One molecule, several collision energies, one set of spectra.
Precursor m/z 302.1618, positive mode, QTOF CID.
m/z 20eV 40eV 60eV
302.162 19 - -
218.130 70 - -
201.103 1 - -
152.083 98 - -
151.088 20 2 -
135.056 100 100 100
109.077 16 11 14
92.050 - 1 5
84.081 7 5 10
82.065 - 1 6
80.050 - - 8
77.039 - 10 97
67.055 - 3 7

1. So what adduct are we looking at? [M+H]+
2. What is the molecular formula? C15H19N5O2
3. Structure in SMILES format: Cc1nc(C2(NC(=O)c3cc(C4CC4)[nH]n3)CCCC2)no1
4. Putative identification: 5-cyclopropyl-N-[1-(5-methyl-1,2,4-oxadiazol-3-yl)cyclopentyl]-1H-pyrazole-3-carboxamide
